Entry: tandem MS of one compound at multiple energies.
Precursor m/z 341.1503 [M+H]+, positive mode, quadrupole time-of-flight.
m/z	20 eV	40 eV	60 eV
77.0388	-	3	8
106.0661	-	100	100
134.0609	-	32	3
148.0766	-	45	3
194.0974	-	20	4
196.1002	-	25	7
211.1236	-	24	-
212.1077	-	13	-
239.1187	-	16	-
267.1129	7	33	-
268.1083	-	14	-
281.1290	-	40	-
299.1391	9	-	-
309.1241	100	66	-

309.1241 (C18H17N2O3+) is most intense at low collision energy but is overtaken by 106.0661 (C7H8N+) at high collision energy.
1. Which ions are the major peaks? 309.1241 C18H17N2O3+, 281.1290 C17H17N2O2+, 267.1129 C16H15N2O2+, 239.1187 C15H15N2O+, 211.1236 C14H15N2+, 194.0974 C14H12N+, 148.0766 C9H10NO+, 134.0609 C8H8NO+
2. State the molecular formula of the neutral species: C19H20N2O4
3. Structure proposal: COC(=O)c1ccc(C)c(NC(=O)Cc2ccc(NC(C)=O)cc2)c1
